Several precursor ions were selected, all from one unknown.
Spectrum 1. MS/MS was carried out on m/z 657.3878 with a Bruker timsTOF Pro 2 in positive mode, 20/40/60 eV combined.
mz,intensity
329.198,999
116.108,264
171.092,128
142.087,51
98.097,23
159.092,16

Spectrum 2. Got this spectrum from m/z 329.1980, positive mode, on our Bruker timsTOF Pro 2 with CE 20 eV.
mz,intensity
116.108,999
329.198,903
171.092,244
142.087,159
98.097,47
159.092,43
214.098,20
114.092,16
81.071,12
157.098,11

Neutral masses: 328.1903 from 657.3878 as [2M+H]+; 328.1907 from 329.1980 as [M+H]+.
Formula	C18H24N4O2
Fragments	from the [2M+H]+ precursor, 329.198 C18H25N4O2+; 171.092 C11H11N2+; 142.087 C7H12NO2+; 116.108 C6H14NO+
Smiles	CC1CN(C(=O)NCc2cccc(-c3cnn(C)c3)c2)CC1CO
